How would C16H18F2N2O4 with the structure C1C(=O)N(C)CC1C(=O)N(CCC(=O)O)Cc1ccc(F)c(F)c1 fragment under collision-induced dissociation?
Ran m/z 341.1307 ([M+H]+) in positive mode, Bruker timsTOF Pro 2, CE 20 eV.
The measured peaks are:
98.0605 [3] [C5H8NO+]
127.0362 [100] [C7H5F2+]
144.0668 [3] [C6H10NO3+]
156.0626 [4] [C8H8F2N+]
170.0786 [19] [C9H10F2N+]
195.0774 [2]
213.0878 [3] [C9H13N2O4+]
216.0839 [10] [C10H12F2NO2+]
281.1104 [16] [C14H15F2N2O2+]
298.0889 [24] [C14H14F2NO4+]
323.1211 [18] [C16H17F2N2O3+]
341.1315 [50] [C16H19F2N2O4+]
CCS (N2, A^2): 177.1
